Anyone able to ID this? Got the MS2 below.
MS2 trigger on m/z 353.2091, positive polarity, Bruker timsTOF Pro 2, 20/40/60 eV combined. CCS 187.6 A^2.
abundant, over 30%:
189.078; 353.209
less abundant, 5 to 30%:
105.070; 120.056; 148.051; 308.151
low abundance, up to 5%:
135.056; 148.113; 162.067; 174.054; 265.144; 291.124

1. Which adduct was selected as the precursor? [M+H]+
2. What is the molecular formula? C19H24N6O
3. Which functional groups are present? amide, tertiary amine, benzene ring, pyrazole
4. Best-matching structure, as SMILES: CN(C)Cc1ccccc1CNC(=O)c1cn(C)nc1-c1cnn(C)c1
